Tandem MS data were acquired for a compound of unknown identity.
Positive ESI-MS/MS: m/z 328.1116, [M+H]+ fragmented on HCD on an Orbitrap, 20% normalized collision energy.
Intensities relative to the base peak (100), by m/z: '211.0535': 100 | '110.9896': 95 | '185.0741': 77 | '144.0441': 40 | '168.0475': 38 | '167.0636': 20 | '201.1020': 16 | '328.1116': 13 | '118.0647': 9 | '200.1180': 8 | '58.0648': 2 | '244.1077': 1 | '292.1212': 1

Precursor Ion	C17H18N3O2S+
Formula	C17H17N3O2S
Rdbe	11
Smiles	O=C(NCCCNC(=O)c1cccs1)c1cc2ccccc2[nH]1
Name	N-{3-[(thiophen-2-ylcarbonyl)amino]propyl}-1H-indole-2-carboxamide
